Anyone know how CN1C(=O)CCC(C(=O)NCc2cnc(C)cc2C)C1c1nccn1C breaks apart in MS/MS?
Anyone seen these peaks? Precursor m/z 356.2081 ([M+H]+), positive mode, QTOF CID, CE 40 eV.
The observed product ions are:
120.0815 ... 0.45 C8H10N+, 121.0779 ... 0.21 C7H9N2+, 135.0927 ... 0.20 C8H11N2+, 161.0729 ... 0.17 C9H9N2O+, 163.0873 ... 1.00 C9H11N2O+, 189.0666 ... 0.28 C10H9N2O2+, 194.1296 ... 0.19 C10H16N3O+, 220.1089 ... 0.28 C11H14N3O2+
CCS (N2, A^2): 182.0
